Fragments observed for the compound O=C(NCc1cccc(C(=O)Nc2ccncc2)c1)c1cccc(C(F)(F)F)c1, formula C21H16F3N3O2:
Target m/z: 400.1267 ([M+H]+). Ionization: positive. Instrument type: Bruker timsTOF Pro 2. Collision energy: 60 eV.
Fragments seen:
89.039 4
96.045 18
107.050 4
121.040 2
127.036 3 C7H5F2+
145.027 26 C7H4F3+
155.031 5 C8H5F2O+
172.037 5 C8H5F3N+
173.022 100 C8H4F3O+
233.057 3
261.057 3
306.074 3 C16H11F3NO2+
Ion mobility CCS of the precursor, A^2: 195.3
